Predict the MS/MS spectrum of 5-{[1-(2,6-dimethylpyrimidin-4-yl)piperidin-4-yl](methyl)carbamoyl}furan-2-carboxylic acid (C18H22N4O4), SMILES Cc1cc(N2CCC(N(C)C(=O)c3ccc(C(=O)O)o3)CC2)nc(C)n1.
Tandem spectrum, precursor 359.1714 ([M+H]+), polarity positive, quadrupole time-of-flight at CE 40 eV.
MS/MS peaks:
strong (>30%): 136.0874 [C7H10N3+] 190.1345 [C11H16N3+] 359.1719 [C18H23N4O4+]
medium (5-30%): 139.0031 [C6H3O4+] 162.1030 [C9H12N3+]
weak (<5%): 107.0610 [C6H7N2+] 162.0556 [C9H8NO2+] 208.0609 [C10H10NO4+] 236.0925 [C12H14NO4+]
CCS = 185.9
